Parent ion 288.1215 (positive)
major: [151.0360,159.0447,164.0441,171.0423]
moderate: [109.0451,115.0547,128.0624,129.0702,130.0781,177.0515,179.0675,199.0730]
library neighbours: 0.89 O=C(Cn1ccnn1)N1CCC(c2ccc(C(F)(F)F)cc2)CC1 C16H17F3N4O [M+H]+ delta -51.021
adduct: [M+H]+
formula: C14H16F3NO2
fragments: 199.0730 C11H10F3+, 177.0515 C11H7F2+, 171.0423 C9H6F3+, 130.0781 C10H10+, 129.0702 C10H9+, 128.0624 C10H8+, 115.0547 C9H7+, 109.0451 C7H6F+
groups: carboxylic acid; tertiary amine; benzene ring; piperidine; trifluoromethyl
smiles: O=C(O)CN1CCC(c2ccc(C(F)(F)F)cc2)CC1
instrument: Bruker timsTOF Pro 2
collision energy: 60 eV
ccs: 169.4
